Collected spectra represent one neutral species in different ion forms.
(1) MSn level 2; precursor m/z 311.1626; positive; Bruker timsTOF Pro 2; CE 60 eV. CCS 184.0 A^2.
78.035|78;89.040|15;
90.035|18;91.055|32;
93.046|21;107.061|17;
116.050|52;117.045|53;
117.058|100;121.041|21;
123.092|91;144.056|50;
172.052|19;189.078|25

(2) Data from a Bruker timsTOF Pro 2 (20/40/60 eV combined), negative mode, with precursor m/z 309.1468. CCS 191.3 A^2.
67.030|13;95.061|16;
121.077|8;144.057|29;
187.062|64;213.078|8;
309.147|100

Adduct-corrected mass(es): 310.1553 from 311.1626 as [M+H]+; 310.1541 from 309.1468 as [M-H]-.
formula: C16H18N6O
fragments: from the [M+H]+ precursor, 189.078 C9H9N4O+; 144.056 C8H6N3+; 123.092 C7H11N2+; 117.045 C7H5N2+; 78.035 C5H4N+
smiles: Cc1n[nH]c(C)c1C(C)NC(=O)c1ccc(-n2cccn2)nc1
